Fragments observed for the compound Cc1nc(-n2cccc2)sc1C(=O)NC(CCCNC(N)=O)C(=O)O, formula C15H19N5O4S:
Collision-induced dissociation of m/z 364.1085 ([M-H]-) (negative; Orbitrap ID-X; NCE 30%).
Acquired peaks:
163.0323 (100) 70.9953 (44) 321.1005 (40) 41.9980 (31)
157.0606 (19) 139.0502 (6) 210.0690 (3) 207.0217 (3)
114.0551 (3) 140.0343 (3) 277.1107 (2) 66.0342 (2)
